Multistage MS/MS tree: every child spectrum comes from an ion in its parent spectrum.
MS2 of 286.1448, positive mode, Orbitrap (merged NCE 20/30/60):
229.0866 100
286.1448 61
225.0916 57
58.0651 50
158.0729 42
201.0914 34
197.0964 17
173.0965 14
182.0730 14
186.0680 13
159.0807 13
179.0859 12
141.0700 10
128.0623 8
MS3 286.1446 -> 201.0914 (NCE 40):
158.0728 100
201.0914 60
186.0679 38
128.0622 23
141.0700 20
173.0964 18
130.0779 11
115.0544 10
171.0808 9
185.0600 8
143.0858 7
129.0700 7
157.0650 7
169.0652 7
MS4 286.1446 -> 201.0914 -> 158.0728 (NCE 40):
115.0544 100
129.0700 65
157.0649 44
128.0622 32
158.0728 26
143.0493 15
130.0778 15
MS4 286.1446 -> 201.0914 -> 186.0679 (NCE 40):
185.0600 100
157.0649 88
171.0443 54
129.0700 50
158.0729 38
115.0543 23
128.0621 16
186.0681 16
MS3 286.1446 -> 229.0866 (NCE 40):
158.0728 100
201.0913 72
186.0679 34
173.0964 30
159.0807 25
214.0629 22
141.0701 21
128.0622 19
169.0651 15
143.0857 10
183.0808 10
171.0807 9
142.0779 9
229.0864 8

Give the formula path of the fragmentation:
C17H20NO3+ -(C4H7NO)-> C13H13O2+ -(C2H3O)-> C11H10O+
C17H20NO3+ -(C4H7NO)-> C13H13O2+ -(CH3)-> C12H10O2+
C17H20NO3+ -(C3H7N)-> C14H13O3+
ADDUCT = [M+H]+
FORMULA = C17H19NO3
NP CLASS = Alkaloids / Tyrosine alkaloids / Amarylidaceae alkaloids
SMILES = COc1ccc2c3c1OC1CC(=O)C=CC31CCN(C)C2
NAME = Galanthaminone
